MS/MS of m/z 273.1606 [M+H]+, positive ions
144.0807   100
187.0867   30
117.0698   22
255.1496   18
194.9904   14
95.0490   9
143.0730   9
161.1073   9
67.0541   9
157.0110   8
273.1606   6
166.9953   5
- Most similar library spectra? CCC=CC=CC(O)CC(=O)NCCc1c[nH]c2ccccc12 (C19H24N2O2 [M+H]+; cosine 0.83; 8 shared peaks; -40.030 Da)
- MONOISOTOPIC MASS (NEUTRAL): 272.1525
- Possible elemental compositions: C13H21FN2O3 (-1.1 ppm), C8H22ClFN6O (+2.1 ppm), C16H20N2O2 (+3.1 ppm), C15H25ClO2 (-3.6 ppm); 8 CHNOPSFCl formulas within 5 ppm
- Determine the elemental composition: C16H20N2O2
- Annotate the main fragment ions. 255.1496 C16H19N2O+, 187.0867 C11H11N2O+, 161.1073 C10H13N2+, 144.0807 C10H10N+, 143.0730 C10H9N+, 95.0490 C6H7O+, 67.0541 C5H7+
- In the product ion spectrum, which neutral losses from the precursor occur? H2O (water) to 255.1496
- Which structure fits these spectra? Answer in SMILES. O=C(NCCc1ccc2[nH]ccc2c1)C1(O)CCCC1
- Instrument: Orbitrap ID-X
- Collision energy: merged NCE 20/30/60
